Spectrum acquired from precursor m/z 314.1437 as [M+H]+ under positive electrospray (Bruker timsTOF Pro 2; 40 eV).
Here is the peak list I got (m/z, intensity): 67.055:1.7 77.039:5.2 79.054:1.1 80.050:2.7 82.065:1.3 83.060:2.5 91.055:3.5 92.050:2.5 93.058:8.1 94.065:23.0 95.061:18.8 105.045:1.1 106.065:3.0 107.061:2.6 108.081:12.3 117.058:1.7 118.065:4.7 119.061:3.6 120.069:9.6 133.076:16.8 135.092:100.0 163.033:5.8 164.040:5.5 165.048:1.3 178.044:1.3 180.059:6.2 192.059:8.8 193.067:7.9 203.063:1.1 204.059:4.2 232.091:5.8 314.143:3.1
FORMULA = C16H19N5S
SMILES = c12ncnc(N3CCCC3c3cnn(C)c3)c1c(C)c(C)s2
